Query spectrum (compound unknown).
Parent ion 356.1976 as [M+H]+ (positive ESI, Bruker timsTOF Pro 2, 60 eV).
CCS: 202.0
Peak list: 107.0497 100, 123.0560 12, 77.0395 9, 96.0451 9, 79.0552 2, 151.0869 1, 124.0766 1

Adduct [M+H]+ -> M = 356.1976 - 1.0073 = 355.1903 Da
Candidate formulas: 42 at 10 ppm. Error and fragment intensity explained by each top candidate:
C13H25N9OS +0.1 ppm, 100%
C17H26FN3O4 -1.2 ppm, 100%
C20H25N3O3 +2.1 ppm, 100%
Coverage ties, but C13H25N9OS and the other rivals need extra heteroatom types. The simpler C20H25N3O3 is right (+2.1 ppm; RDBE 10).
Interpretation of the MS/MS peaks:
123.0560 C6H7N2O+, loss of C14H19NO2
107.0497 C7H7O+, loss of C13H19N3O2; hydroxybenzyl
77.0395 C6H5+, loss of C14H21N3O3; phenyl
Annotation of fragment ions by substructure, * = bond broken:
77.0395 *c1ccc(*)cc1
Identification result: 2-(4-cyclobutyl-6-oxo-1,6-dihydropyrimidin-1-yl)-N-[(4-propoxyphenyl)methyl]acetamide (C20H25N3O3) with SMILES CCCOc1ccc(CNC(=O)Cn2cnc(C3CCC3)cc2=O)cc1.
